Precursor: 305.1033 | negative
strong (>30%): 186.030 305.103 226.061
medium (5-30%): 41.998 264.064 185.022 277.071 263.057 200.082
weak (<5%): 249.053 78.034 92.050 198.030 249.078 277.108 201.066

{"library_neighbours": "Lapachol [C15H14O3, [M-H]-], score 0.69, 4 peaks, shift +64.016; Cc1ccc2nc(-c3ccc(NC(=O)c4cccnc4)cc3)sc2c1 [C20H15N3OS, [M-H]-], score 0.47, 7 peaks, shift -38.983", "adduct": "[M-H]-", "candidate_formulas": "C14H18ClF3N2 (-1.6 ppm), C17H14N4O2 (-3.6 ppm), C9H16ClFN8O (-4.5 ppm), C10H19F4N2O2P (-4.7 ppm); 24 CHNOPSFCl formulas within 5 ppm", "formula": "C17H14N4O2", "smiles": "O=c1c2cc(NC(=O)c3cccnc3)ccc2ncn1C1CC1", "instrument": "Orbitrap ID-X", "collision_energy": "NCE 45%"}
